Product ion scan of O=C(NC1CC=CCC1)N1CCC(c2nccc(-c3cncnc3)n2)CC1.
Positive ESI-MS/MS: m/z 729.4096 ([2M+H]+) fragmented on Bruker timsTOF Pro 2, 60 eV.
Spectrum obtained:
[268.1207,100%]
[242.1410,94%]
[225.1144,28%]
[240.1253,4%]
Collision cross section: 266.7
